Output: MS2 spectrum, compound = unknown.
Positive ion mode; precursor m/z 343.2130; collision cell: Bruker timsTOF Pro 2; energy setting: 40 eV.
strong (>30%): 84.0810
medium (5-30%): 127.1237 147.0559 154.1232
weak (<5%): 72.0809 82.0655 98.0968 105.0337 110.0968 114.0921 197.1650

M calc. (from [M+H]+): 343.2130 - 1.0073 = 342.2057 Da
Taking C19H26N4O2 from the 32 candidates at 10 ppm (+0.4 ppm error, RDBE 9).
Interpreting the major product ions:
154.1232 C9H16NO+, loss of C10H11N3O
147.0559 C8H7N2O+, loss of C11H20N2O
127.1237 C7H15N2+, loss of C12H12N2O2
84.0810 C5H10N+, loss of C14H17N3O2; tetrahydropyridinium (piperidine type)
72.0809 C4H10N+, loss of C15H17N3O2
Fragment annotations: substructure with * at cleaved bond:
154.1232 *C1CCN(C(=O)C(C)C)CC1
147.0559 *c1nnc(-c2ccccc2)o1
127.1237 *C(C)NC1CCN(*)CC1
84.0810 *C1CCN(*)CC1
Confirmed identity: 2-methyl-1-(4-{[1-(5-phenyl-1,3,4-oxadiazol-2-yl)ethyl]amino}piperidin-1-yl)propan-1-one, C19H26N4O2, CC(C)C(=O)N1CCC(NC(C)c2nnc(-c3ccccc3)o2)CC1
